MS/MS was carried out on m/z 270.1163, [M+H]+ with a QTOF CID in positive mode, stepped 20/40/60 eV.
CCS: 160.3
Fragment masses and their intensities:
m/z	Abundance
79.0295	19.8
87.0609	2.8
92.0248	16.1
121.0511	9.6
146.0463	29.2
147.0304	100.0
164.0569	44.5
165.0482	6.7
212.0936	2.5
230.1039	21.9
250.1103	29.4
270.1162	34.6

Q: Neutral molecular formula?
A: C11H13F2N5O
Q: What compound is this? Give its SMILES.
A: CC(F)(F)C(C)(C)NC(=O)c1nc2ncccn2n1
